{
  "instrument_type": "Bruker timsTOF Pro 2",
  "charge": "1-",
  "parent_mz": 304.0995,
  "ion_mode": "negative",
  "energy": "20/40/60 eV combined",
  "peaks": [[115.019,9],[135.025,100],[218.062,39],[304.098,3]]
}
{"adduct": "[M-H]-", "candidate_formulas": "C16H16FNO4 (+1.4 ppm), C13H17F2NO5 (-2.3 ppm), C14H21F2NS2 (-5.2 ppm), C9H19N7OS2 (-8.1 ppm); 44 CHNOPSFCl formulas within 10 ppm", "formula": "C16H16FNO4", "fragments": "218.062 C12H9FNO2-, 135.025 C8H4FO-, 115.019 C8H3O-", "groups": "carboxylic acid, amide, benzene ring, furan, aryl fluoride", "smiles": "CC(CN(C(=O)c1cc2cc(F)ccc2o1)C1CC1)C(=O)O", "name": "3-[N-cyclopropyl-1-(5-fluoro-1-benzofuran-2-yl)formamido]-2-methylpropanoic acid"}
